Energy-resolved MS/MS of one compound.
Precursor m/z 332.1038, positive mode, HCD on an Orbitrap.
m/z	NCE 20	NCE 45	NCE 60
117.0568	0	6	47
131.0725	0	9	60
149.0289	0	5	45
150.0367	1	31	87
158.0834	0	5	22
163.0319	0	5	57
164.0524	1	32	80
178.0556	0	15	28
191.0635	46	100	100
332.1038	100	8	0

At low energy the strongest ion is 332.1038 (C14H17F3N3OS+), but at high energy 191.0635 (C10H11N2S+) outgrows it.
How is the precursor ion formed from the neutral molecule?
[M+H]+
Best-fit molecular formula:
C14H16F3N3OS
Q: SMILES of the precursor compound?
Cn1cc(-c2ccc(CCNC(=O)CCC(F)(F)F)s2)cn1
